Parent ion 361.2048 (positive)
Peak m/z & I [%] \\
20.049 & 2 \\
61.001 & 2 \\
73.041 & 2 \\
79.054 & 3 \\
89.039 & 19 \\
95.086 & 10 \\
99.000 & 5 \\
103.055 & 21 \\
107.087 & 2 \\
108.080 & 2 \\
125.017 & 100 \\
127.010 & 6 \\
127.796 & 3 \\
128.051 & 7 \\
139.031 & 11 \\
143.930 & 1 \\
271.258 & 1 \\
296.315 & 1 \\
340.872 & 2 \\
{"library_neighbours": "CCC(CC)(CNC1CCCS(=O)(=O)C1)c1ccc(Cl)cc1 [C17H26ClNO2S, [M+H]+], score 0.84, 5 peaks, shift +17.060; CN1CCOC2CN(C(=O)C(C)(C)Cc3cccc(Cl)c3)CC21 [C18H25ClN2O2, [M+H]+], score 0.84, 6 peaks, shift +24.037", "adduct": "[M+H-H2O]+", "neutral_mass": "378.2074", "formula": "C21H31ClN2O2", "fragments": "139.031 C8H8Cl+, 125.017 C7H6Cl+, 103.055 C8H7+, 95.086 C7H11+, 89.039 C7H5+", "diagnostic_ions": "125.017 = chlorobenzyl", "smiles": "C(CC(C)(C)C)(NC(=O)N1CCC(O)(C2CC2)CC1)c1ccc(Cl)cc1", "name": "N-[1-(4-chlorophenyl)-3,3-dimethylbutyl]-4-cyclopropyl-4-hydroxypiperidine-1-carboxamide", "instrument": "Bruker timsTOF Pro 2", "collision_energy": "60 eV", "ccs": "200.3"}
